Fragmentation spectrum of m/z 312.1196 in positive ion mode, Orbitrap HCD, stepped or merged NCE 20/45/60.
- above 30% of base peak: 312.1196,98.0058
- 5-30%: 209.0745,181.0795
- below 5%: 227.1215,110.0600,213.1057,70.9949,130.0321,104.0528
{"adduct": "[M+H]+", "neutral_mass": "311.1126", "fragments": "209.0745 C10H13N2OS+, 181.0795 C9H13N2S+, 98.0058 C4H4NS+", "formula": "C14H21N3OS2", "groups": "amide, tertiary amine, thioether, piperidine, thiazole", "smiles": "O=C(C1CCCN(Cc2cncs2)C1)N1CCSCC1", "name": "4-{1-[(1,3-thiazol-5-yl)methyl]piperidine-3-carbonyl}thiomorpholine"}
